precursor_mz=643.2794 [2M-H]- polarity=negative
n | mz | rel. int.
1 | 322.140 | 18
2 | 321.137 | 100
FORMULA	C18H18N4O2
FRAGMENTS	321.137 C18H17N4O2-
INSTRUMENT	Bruker timsTOF Pro 2
COLLISION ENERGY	20/40/60 eV combined
CCS	259.5
